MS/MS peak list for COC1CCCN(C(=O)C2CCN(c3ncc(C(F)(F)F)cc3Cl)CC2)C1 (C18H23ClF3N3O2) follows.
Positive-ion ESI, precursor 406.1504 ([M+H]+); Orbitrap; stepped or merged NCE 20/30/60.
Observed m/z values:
High (over 30%): 209.009,291.051,406.151
Mid (5 to 30%): 67.054,84.081,116.107,138.995,235.025,263.056
Low (up to 5%): 55.054,56.050,95.049,197.010,210.149,261.041,273.041
